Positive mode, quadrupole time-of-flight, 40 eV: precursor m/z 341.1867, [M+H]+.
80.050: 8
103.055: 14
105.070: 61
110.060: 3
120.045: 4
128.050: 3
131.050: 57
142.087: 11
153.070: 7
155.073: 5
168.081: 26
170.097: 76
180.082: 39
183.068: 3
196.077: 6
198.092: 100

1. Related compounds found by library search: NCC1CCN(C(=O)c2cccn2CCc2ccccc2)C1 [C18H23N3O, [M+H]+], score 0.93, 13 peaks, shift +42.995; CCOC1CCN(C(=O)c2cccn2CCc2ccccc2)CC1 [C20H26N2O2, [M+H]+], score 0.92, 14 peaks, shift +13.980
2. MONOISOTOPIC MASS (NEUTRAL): 340.1787
3. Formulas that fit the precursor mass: C20H24N2O3 (+2.1 ppm), C10H22F2N8O3 (+3.3 ppm), C14H26F2N2O5 (-4.6 ppm), C15H30FO5P (-6.1 ppm), C15H30F2N2S2 (-7.1 ppm); 41 CHNOPSFCl formulas within 10 ppm
4. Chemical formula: C20H24N2O3
5. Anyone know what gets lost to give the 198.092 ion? C7H13NO2
6. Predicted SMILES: COC(=O)C1CCN(C(=O)c2cccn2CCc2ccccc2)CC1
